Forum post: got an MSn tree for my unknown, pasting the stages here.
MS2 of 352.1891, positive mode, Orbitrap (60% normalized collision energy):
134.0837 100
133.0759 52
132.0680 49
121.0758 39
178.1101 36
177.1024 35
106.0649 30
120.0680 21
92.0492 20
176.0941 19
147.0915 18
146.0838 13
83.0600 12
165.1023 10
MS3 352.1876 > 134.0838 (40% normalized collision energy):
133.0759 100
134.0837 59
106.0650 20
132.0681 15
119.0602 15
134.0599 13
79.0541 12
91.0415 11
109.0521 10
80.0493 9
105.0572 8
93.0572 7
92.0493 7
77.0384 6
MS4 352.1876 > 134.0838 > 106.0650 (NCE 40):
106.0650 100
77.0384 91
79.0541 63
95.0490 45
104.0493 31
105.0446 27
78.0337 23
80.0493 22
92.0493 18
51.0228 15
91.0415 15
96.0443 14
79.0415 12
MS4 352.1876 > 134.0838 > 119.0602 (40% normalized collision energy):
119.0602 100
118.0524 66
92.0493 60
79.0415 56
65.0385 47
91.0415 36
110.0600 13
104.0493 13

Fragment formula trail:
C18H22N7O+ -(C10H12N5O)-> C8H10N2+ -(CH2N)-> C7H8N+
C18H22N7O+ -(C10H12N5O)-> C8H10N2+ -(CH3)-> C7H7N2+
1. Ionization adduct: [M+H]+
2. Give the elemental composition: C18H21N7O
3. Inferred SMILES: Cc1cnn(-c2cc(NCc3ccnc(N4CCOCC4)c3)ncn2)c1
